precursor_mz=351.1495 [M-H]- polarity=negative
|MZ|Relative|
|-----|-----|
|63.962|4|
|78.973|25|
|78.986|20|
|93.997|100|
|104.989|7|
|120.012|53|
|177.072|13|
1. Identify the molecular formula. C16H24N4O3S
2. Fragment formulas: 120.012 C3H6NO2S-; 93.997 CH4NO2S-; 78.986 CH3O2S-; 78.973 HNO2S-; 63.962 O2S-
3. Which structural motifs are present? sulfonamide, urea, pyridine, piperazine
4. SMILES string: CC1CN(C(=O)NC(c2cccnc2)C2CC2)CCN1S(C)(=O)=O
5. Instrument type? Bruker timsTOF Pro 2
6. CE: 60 eV
7. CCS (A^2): 192.6
